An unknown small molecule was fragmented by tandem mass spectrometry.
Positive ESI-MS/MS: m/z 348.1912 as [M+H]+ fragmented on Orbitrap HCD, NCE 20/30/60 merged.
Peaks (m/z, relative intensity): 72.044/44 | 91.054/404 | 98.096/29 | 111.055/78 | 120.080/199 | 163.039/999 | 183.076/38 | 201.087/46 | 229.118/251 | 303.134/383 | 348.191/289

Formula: C18H25N3O4
Rdbe: 8
Smiles: CN(C)C(=O)N1CCC(CNC(=O)c2cccc3c2OCCO3)CC1
